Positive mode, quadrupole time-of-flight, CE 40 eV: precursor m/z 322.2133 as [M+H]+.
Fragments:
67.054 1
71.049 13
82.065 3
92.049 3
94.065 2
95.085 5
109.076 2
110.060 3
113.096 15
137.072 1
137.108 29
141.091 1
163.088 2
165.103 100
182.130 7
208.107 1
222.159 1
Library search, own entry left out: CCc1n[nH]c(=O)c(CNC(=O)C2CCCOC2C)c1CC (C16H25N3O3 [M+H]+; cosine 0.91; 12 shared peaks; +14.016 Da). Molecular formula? C17H27N3O3. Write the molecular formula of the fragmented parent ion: C17H28N3O3+. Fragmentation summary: 182.130 C9H16N3O+; 165.103 C9H13N2O+; 137.108 C8H13N2+; 113.096 C7H13O+; 110.060 C6H8NO+; 95.085 C7H11+; 71.049 C4H7O+. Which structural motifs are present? amide. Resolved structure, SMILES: CCc1n[nH]c(=O)c(CNC(=O)C2CCCOC2CC)c1CC. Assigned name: N-[(5,6-diethyl-3-oxo-2,3-dihydropyridazin-4-yl)methyl]-2-ethyloxane-3-carboxamide.
